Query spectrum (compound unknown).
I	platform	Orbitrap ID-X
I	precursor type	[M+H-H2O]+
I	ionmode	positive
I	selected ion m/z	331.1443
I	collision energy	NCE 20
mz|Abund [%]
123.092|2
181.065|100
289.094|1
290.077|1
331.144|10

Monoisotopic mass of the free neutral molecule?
348.1474
Precursor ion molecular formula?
C21H19N2O2+
Major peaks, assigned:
181.065 C13H9O+
Can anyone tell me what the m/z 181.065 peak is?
C13H9O+
Product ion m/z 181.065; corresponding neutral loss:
C8H10N2O
Top-ranked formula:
C21H20N2O3
Rings/DBs:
13
Detected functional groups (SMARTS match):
amide, alcohol, benzene ring
Which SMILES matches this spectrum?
c1ccc2c(c1)C(C(=O)NCC(O)c1cccn1C)c1ccccc1O2
